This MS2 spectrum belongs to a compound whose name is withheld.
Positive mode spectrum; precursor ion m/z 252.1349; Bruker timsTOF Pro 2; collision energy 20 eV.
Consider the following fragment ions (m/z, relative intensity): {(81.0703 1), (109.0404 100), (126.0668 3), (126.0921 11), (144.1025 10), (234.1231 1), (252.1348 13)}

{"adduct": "[M+H]+", "formula": "C12H17N3O3", "smiles": "Cc1[nH]ncc1C(=O)NC1CCC(C(=O)O)CC1"}
